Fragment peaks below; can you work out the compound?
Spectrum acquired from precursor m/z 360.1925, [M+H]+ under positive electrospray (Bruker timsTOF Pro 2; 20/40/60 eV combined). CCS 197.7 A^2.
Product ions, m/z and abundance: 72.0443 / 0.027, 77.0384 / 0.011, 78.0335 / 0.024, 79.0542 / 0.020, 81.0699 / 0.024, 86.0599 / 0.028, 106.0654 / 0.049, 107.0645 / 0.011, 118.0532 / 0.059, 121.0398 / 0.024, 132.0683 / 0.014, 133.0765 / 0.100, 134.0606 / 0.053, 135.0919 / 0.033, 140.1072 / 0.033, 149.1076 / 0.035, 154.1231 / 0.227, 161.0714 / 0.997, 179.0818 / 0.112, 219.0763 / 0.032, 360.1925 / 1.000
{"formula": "C19H25N3O4", "smiles": "O=C(OCC(=O)N1CCOC2CCCCC21)c1ccc(NC2CC2)nc1"}
